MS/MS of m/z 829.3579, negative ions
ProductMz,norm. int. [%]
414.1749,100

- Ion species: [2M-H]-
- Candidate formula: C21H23F2N5O2
- Main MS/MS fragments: 414.1749 C21H22F2N5O2-
- Which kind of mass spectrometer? Bruker timsTOF Pro 2
- Energy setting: 20 eV
- Collision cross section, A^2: 281.7
